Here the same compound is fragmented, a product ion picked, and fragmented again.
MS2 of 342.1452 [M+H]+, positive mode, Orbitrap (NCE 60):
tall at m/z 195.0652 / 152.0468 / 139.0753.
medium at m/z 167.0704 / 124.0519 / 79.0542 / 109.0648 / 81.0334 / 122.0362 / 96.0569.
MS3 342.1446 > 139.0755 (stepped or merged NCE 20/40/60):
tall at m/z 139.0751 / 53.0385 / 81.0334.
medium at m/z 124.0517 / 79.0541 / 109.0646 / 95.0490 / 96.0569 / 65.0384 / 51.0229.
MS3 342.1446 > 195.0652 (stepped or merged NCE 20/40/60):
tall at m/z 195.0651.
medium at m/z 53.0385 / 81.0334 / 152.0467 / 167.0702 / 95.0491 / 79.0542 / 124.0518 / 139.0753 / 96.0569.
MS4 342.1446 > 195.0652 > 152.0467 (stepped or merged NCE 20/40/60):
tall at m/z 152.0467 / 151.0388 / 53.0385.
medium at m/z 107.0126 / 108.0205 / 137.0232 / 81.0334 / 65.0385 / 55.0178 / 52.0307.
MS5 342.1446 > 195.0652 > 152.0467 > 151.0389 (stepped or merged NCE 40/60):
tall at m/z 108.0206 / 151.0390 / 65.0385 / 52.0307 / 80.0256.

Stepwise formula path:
C18H20N3O4+ -(C10H9N3O2)-> C8H11O2+
C18H20N3O4+ -(C8H9N3)-> C10H11O4+ -(C2H3O)-> C8H8O3+ -(H)-> C8H7O3+
What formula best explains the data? C18H19N3O4. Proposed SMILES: COc1cc(C(=O)Nc2nc3ccccc3n2C)cc(OC)c1OC.
